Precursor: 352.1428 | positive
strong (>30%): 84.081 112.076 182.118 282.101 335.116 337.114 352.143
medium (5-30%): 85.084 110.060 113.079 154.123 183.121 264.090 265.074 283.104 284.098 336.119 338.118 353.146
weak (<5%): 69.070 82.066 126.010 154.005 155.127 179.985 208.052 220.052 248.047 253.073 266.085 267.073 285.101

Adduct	[M+H]+
Neutral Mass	351.1350
Formula	C17H22ClN3O3
Diagnostic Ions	84.081 = tetrahydropyridinium (piperidine type)
Smiles	C1CCC(C(=O)Nc2ccc(Cl)c(C(N)=O)c2)CN1C(=O)C(C)C
Instrument	Bruker timsTOF Pro 2
Collision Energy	stepped 20/40/60 eV
Ccs	174.4
